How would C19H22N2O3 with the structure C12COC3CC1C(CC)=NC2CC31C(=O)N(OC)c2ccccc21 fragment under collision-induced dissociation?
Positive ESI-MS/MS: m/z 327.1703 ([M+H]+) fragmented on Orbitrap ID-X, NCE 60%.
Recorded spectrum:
- (56.049, 22%) [C3H6N+]
- (70.065, 21%) [C4H8N+]
- (71.073, 41%) [C4H9N+]
- (80.049, 28%) [C5H6N+]
- (84.081, 10%) [C5H10N+]
- (95.073, 28%) [C6H9N+]
- (96.081, 12%) [C6H10N+]
- (108.081, 100%) [C7H10N+]
- (122.060, 11%) [C7H8NO+]
- (122.096, 10%) [C8H12N+]
- (183.068, 17%) [C12H9NO+]
- (196.076, 21%) [C13H10NO+]
- (224.108, 39%) [C15H14NO+]
- (225.103, 29%)
- (248.108, 25%) [C17H14NO+]
- (265.135, 49%) [C17H17N2O+]
